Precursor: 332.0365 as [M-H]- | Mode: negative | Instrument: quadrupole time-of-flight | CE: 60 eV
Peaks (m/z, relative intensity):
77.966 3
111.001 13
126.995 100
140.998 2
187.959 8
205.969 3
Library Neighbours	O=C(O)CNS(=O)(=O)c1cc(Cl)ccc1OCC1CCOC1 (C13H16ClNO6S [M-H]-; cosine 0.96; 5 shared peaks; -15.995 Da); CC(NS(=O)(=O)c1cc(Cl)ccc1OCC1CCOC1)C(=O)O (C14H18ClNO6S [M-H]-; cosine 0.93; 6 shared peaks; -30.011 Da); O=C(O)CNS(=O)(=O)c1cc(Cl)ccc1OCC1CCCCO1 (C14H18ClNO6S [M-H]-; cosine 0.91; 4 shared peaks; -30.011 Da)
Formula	C13H16ClNO5S
Smiles	O=C(O)CNS(=O)(=O)c1cc(Cl)ccc1OCC1CCC1
